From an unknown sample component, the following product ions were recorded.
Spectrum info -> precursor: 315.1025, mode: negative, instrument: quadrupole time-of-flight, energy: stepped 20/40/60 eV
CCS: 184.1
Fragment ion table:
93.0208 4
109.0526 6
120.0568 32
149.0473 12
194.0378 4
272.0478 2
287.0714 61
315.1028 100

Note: [M-H]- assumed; M = 315.1025 + 1.0073 = 316.1098 Da.
Elemental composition C16H17ClN4O (+2.2 ppm, RDBE 10), picked from 61 formulas within 10 ppm.
Subformula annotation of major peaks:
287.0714 C14H12ClN4O-, loss of ethylene (C2H4)
194.0378 C10H9ClNO-, loss of C6H7N3
149.0473 C6H5N4O-, loss of C10H11Cl
120.0568 C6H6N3-, loss of C10H10ClNO
109.0526 C4H5N4-, loss of C12H11ClO
These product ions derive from C1(NC(=O)C2CC2c2cccc(Cl)c2)(c2nnc[nH]2)CCC1, molecular formula C16H17ClN4O.
